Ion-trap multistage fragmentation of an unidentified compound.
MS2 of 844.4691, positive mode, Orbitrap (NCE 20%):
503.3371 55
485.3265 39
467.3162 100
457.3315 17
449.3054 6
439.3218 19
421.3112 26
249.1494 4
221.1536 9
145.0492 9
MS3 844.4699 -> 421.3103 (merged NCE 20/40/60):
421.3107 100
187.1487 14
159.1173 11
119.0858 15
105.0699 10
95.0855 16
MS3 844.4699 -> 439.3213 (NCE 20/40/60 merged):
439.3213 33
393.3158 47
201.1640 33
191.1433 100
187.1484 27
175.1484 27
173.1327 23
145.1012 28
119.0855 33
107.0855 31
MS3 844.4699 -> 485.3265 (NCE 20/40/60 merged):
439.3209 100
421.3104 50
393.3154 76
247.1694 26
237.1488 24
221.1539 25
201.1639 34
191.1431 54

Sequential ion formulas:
C42H70NO16+ -(C13H29NO14)-> C29H41O2+
C42H70NO16+ -(C13H27NO13)-> C29H43O3+
C42H70NO16+ -(C12H25NO11)-> C30H45O5+
adduct: [M+NH4]+
formula: C42H66O16
smiles: CC1CCC2(C(=O)OC3OC(COC4OC(CO)C(O)C(O)C4O)C(O)C(O)C3O)CCC3(C)C(=CCC4C5(C)CCC(O)C(C)(C(=O)O)C5CCC43C)C2C1(C)O
